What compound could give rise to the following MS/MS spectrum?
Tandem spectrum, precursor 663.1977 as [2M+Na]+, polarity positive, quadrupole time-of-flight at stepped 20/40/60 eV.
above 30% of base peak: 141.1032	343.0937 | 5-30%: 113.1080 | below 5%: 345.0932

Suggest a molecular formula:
C15H17ClN4O2
What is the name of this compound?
3-({[5-(3-chlorophenyl)-1,2,4-oxadiazol-3-yl]methyl}(methyl)amino)-1-methylpyrrolidin-2-one
Canonical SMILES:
CN1CCC(N(C)Cc2noc(-c3cccc(Cl)c3)n2)C1=O
